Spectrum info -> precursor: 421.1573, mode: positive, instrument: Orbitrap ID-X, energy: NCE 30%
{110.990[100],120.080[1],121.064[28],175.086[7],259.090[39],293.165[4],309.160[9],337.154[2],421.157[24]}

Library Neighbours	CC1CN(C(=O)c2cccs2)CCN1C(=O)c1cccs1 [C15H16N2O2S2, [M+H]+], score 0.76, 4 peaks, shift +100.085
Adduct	[M+H]+
Formula	C24H24N2O3S
Precursor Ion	C24H25N2O3S+
Fragments	309.160 C19H21N2O2+; 259.090 C14H15N2OS+; 175.086 C10H11N2O+; 121.064 C8H9O+; 110.990 C5H3OS+
Diagnostic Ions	121.064 = methoxybenzyl
Smiles	COc1ccc(CCC(=O)Nc2ccc3c(c2)CN(C(=O)c2cccs2)CC3)cc1
